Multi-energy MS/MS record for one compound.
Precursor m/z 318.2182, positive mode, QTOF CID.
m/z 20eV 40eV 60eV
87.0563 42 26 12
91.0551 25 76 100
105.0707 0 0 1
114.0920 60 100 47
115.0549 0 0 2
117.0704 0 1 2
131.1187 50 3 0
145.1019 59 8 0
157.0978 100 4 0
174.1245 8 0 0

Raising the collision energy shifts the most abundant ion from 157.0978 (C7H13N2O2+) to 91.0551 (C7H7+).
{"adduct": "[M+H]+", "fragments": "157.0978 C7H13N2O2+, 145.1019 C11H13+, 131.1187 C6H15N2O+, 114.0920 C6H12NO+, 91.0551 C7H7+, 87.0563 C3H7N2O+", "formula": "C18H27N3O2", "smiles": "CC(C)C(=O)NCCNC(=O)NC(c1ccccc1)C1CCC1"}
